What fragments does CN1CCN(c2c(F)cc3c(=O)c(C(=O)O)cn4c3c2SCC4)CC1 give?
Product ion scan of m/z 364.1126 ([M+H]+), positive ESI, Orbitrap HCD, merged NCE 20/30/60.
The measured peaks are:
**Big peaks (> 30 %)** 235.0335,263.0645,320.1226,364.1120
**Mid-size peaks (5–30 %)** 58.0650,194.0069,207.0387,215.0274
